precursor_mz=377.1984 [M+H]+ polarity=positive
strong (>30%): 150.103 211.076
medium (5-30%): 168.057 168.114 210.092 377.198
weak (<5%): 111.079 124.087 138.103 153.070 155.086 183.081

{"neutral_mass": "376.1899", "formula": "C22H24N4O2", "precursor_ion": "C22H25N4O2+", "smiles": "CCc1nc2n(n1)CC(NC(=O)c1ccc(OC)c(-c3ccccc3)c1)CC2", "name": "N-{2-ethyl-5H,6H,7H,8H-[1,2,4]triazolo[1,5-a]pyridin-6-yl}-6-methoxy-[1,1'-biphenyl]-3-carboxamide", "instrument": "Bruker timsTOF Pro 2", "collision_energy": "40 eV", "ccs": "204.1"}
